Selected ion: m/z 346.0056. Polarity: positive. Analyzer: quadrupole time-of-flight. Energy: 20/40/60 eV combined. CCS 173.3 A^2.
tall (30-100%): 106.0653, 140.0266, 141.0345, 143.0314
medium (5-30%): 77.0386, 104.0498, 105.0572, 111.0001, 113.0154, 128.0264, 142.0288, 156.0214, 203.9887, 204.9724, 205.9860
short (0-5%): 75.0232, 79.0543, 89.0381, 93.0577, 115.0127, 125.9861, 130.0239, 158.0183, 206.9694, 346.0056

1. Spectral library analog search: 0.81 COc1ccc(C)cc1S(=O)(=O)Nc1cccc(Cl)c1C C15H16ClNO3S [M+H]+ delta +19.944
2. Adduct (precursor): [M+H]+
3. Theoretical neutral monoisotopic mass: 344.9993
4. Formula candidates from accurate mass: C9H7ClF3N3O6 (+2.3 ppm), C14H13Cl2NO3S (-2.9 ppm), C10H12Cl2F2N3O2P (-8.4 ppm), C8H13ClN3O6PS (+9.3 ppm); 117 CHNOPSFCl formulas within 10 ppm
5. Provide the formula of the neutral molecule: C14H13Cl2NO3S
6. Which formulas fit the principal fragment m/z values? 203.9887 C7H7ClNO2S+; 140.0266 C7H7ClN+; 128.0264 C6H7ClN+; 106.0653 C7H8N+; 77.0386 C6H5+
7. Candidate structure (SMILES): COc1ccc(Cl)cc1S(=O)(=O)Nc1cccc(Cl)c1C
